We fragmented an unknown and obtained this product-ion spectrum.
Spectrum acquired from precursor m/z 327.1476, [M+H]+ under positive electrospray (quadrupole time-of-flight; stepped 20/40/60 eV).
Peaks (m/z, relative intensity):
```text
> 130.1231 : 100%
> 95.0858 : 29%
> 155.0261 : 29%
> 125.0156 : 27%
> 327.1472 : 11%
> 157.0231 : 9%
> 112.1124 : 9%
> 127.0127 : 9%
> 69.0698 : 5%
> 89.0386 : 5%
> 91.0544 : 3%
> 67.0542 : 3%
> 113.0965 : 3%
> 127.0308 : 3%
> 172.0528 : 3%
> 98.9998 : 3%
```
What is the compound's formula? C16H23ClN2O3. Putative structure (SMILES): COc1cccc(Cl)c1CNC(=O)NCC1CCC(C)(C)O1.
